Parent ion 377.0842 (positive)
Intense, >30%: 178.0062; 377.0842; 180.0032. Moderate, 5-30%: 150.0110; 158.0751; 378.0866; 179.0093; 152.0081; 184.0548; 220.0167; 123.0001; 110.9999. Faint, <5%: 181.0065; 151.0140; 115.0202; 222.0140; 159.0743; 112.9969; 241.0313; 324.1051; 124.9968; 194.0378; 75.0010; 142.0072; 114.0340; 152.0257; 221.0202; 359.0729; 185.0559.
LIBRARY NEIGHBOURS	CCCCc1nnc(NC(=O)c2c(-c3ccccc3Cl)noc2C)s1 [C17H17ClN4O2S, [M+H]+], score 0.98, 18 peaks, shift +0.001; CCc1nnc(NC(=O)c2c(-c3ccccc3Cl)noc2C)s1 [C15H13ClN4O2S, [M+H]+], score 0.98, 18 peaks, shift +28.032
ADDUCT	[M+H]+
CANDIDATE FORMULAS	C17H17ClN4O2S (+2.3 ppm), C14H15ClF2N4O4 (+5.1 ppm), C14H14F6O5 (+6.3 ppm); 171 CHNOPSFCl formulas within 10 ppm
FORMULA	C17H17ClN4O2S
FRAGMENTS	220.0167 C11H7ClNO2+; 178.0062 C9H5ClNO+; 158.0751 C6H12N3S+; 150.0110 C8H5ClN+; 110.9999 C6H4Cl+
GROUPS	amide, benzene ring, aryl chloride
SMILES	n1oc(C)c(C(=O)Nc2nnc(CC(C)C)s2)c1-c1ccccc1Cl
INSTRUMENT	Bruker timsTOF Pro 2
COLLISION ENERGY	stepped 20/40/60 eV
CCS	187.9
